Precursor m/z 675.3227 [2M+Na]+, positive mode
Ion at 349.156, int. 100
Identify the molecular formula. C16H26N2O3S. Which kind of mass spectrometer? Bruker timsTOF Pro 2. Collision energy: 40 eV. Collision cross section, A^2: 247.5.
